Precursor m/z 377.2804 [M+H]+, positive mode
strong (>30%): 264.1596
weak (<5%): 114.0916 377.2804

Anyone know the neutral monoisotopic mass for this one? 376.2726. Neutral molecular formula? C22H36N2O3. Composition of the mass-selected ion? C22H37N2O3+. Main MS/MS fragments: 264.1596 C15H22NO3+. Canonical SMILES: CCOc1cc(CNC2CCC(C)CC2)ccc1OCC(=O)NC(C)(C)C. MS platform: Orbitrap ID-X. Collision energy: NCE 15%.
